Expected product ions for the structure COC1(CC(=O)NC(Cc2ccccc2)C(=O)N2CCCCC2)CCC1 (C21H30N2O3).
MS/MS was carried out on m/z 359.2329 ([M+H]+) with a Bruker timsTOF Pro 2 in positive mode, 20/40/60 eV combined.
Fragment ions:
strong (>30%): 86.097 [C5H12N+] 120.081 [C8H10N+] 246.149 [C15H20NO2+] 274.145 [C16H20NO3+]
medium (5-30%): 85.065 [C5H9O+] 103.055 [C8H7+] 214.124 [C14H16NO+]
weak (<5%): 91.055 [C7H7+]
Collision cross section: 185.9
